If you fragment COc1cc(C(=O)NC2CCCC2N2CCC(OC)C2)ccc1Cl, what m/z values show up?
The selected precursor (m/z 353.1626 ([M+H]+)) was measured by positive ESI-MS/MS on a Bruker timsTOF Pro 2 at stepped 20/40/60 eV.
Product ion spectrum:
77.0394 5 C6H5+
108.0577 3
111.0004 7 C6H4Cl+
125.9875 7 C6H3ClO+
128.0030 15 C6H5ClO+
141.0110 17 C7H6ClO+
143.0269 21 C7H8ClO+
168.1396 3 C10H18NO+
169.0062 83 C8H6ClO2+
186.0327 31 C8H9ClNO2+
252.0798 93 C13H15ClNO2+
353.1636 100 C18H26ClN2O3+
CCS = 186.5
